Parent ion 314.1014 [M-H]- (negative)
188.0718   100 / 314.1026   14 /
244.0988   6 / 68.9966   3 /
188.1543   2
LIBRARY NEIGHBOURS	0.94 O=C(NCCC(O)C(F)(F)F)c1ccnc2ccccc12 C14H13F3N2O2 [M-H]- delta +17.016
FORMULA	C15H16F3NO3
FRAGMENTS	244.0988 C14H14NO3-; 188.0718 C11H10NO2-; 68.9966 CF3-
RDBE	7
SMILES	OC(CCNC(=O)c1cc2cc(C)c(C)cc2o1)C(F)(F)F
NAME	5,6-dimethyl-N-(4,4,4-trifluoro-3-hydroxybutyl)-1-benzofuran-2-carboxamide
INSTRUMENT	Bruker timsTOF Pro 2
COLLISION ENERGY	20 eV
CCS	175.4
